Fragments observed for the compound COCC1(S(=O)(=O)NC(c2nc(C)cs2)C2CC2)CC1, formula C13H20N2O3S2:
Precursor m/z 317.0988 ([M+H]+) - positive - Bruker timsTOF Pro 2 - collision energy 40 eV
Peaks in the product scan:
Dominant [over 30%]: 137.030 150.038 152.053
Intermediate [5 to 30%]: 112.022
Minor [up to 5%]: 119.074
